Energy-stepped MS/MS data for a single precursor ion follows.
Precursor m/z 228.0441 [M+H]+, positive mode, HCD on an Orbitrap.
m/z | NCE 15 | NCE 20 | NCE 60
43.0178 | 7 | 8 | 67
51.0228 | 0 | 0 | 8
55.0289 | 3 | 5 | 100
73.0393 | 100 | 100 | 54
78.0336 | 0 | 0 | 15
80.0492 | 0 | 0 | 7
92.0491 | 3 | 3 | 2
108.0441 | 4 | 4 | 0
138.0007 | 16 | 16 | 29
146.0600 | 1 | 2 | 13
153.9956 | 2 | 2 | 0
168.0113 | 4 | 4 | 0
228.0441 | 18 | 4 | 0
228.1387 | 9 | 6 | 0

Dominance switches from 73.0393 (C2H5N2O+) to 55.0289 (C2H3N2+) across the collision energy range.
{"fragments": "138.0007 C6H4NOS+; 78.0336 C5H4N+; 73.0393 C2H5N2O+; 55.0289 C2H3N2+; 43.0178 C2H3O+", "formula": "C8H9N3O3S", "smiles": "c1ccc([N+](=O)[O-])c(SCC(=O)NN)c1"}
